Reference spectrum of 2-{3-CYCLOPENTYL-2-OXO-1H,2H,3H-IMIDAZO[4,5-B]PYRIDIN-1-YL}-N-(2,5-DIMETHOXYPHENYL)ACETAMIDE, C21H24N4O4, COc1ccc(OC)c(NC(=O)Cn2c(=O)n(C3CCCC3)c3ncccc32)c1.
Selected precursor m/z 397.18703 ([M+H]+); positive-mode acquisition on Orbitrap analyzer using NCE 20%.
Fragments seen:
mass	I(rel) [%]	label
148.05046	6	C7H6N3O+
155.06976	4
160.03932	3	C9H6NO2+
176.04558	74	C8H6N3O2+
216.11361	15	C12H14N3O+
244.10848	16	C13H14N3O2+
252.06990	7
329.12485	15	C16H17N4O4+
397.18730	100	C21H25N4O4+
